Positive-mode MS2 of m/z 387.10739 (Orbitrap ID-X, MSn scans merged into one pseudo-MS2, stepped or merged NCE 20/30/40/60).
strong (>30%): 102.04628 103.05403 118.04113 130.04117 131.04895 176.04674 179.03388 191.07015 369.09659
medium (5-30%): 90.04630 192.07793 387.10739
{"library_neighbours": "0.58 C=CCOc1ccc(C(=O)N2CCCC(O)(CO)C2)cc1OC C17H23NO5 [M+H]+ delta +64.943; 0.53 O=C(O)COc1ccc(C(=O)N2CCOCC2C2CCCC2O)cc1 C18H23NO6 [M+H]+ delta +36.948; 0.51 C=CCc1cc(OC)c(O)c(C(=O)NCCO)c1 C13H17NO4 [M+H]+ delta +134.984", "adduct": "[M+H]+", "formula": "C20H18O8", "fragments": "369.09659 C20H17O7+; 191.07015 C11H11O3+; 179.03388 C9H7O4+; 131.04895 C9H7O+; 130.04117 C9H6O+; 118.04113 C8H6O+; 103.05403 C8H7+; 102.04628 C8H6+", "class": "Lignans, neolignans and related compounds > Coumarinolignans", "groups": "phenol; alcohol; methoxy; benzene ring", "name": "Moluccanin", "smiles": "COc1cc(C2Oc3cc4oc(=O)ccc4cc3OC2CO)cc(OC)c1O", "reported_from": "Aleurites moluccanus"}
